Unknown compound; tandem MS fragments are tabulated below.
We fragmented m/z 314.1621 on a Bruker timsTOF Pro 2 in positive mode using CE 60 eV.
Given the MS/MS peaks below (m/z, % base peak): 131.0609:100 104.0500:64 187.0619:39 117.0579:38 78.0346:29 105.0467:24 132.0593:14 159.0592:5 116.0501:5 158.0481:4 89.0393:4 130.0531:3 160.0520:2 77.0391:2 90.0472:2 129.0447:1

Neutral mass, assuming [M+H]+: 314.1621 - 1.0073 = 313.1548 Da.
Only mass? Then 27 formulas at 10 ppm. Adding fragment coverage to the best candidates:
C13H20FN5O3 -0.6 ppm, 87%
C14H24N3O3P -2.3 ppm, 82%
C16H19N5O2 +3.0 ppm, 87%
C11H20ClN9 +5.8 ppm, 83%
C13H23N5O2S -7.7 ppm, 80%
Result: C16H19N5O2 (+3.0 ppm, RDBE 10). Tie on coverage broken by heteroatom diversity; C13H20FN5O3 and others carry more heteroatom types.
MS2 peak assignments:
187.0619 C9H7N4O+, loss of C7H13NO
105.0467 C6H5N2+, loss of C10H15N3O2
78.0346 C5H4N+, loss of C11H16N4O2
Compound: C=C(C)CN(CC)C(=O)C(=O)Nc1c[nH]nc1-c1ccccn1; Formula: C16H19N5O2
